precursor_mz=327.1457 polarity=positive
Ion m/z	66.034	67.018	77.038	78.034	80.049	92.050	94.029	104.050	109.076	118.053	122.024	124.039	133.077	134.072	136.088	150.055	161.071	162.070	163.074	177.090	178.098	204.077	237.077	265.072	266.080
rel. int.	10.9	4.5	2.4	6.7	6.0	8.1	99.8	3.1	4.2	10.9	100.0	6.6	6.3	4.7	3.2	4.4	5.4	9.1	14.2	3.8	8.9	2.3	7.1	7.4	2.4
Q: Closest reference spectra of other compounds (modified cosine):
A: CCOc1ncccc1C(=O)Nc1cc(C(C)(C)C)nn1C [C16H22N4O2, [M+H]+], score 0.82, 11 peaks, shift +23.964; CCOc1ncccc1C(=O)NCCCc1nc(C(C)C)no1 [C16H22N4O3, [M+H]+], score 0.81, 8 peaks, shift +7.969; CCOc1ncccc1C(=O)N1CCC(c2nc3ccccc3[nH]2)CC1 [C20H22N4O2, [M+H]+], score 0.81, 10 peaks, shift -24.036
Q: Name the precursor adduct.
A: [M+H]+
Q: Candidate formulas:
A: C17H18N4O3 (+1.6 ppm), C12H18F4N4O2 (+5.6 ppm), C12H24F2N4S2 (-8.0 ppm); 46 CHNOPSFCl formulas within 10 ppm
Q: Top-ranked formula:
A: C17H18N4O3
Q: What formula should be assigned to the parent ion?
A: C17H19N4O3+
Q: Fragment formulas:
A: 178.098 C9H12N3O+; 122.024 C6H4NO2+; 118.053 C7H6N2+; 94.029 C5H4NO+; 66.034 C4H4N+
Q: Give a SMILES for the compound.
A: CCOc1ncccc1C(=O)Nc1ccc2c(c1)n(C)c(=O)n2C
Q: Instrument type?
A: Bruker timsTOF Pro 2
Q: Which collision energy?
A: 60 eV
Q: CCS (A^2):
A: 180.9
